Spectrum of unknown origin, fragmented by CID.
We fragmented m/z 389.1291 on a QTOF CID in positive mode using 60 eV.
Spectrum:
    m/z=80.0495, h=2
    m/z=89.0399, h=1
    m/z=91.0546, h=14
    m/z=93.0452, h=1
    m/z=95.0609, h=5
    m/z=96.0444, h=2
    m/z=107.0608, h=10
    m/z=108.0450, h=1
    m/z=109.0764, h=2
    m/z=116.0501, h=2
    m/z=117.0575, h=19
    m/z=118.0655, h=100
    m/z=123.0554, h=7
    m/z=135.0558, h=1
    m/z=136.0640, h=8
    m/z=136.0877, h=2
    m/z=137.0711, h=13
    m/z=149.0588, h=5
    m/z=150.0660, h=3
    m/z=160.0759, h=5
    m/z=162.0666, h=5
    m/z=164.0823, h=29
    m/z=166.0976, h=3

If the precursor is [M+H]+, then M = 389.1291 - 1.0073 = 388.1218 Da.
formula_candidates=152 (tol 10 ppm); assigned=C18H20N4O4S; error=+3.3 ppm; rdbe=11
So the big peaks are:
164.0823 C8H10N3O+, loss of C10H11NO3S
137.0711 C7H9N2O+, loss of C11H12N2O3S
118.0655 C8H8N+, loss of C10H13N3O4S
117.0575 C8H7N+, loss of C10H14N3O4S
91.0546 C7H7+, loss of C11H14N4O4S; benzyl/tropylium
Putative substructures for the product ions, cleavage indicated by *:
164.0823 *N1CCc2c(ncn(C)c2=O)C1
118.0655 *c1ccc2c(c1)N(*)CC2
117.0575 *c1ccc2c(c1)N(*)CC2
Taken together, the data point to CC(=O)N1CCc2ccc(S(=O)(=O)N3CCc4c(ncn(C)c4=O)C3)cc21 (C18H20N4O4S).
